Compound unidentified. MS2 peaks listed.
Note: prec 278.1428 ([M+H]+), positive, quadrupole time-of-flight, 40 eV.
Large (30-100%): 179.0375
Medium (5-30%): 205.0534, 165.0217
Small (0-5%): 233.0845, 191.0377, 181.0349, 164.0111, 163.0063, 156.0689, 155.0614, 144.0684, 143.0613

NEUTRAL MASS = 277.1346
FRAGMENTS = 233.0845 C13H14ClN2+, 205.0534 C11H10ClN2+, 179.0375 C9H8ClN2+, 165.0217 C8H6ClN2+, 163.0063 C8H4ClN2+
FORMULA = C15H20ClN3
SMILES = CN(C)C1CCCN(c2ccc(C#N)c(Cl)c2)CC1
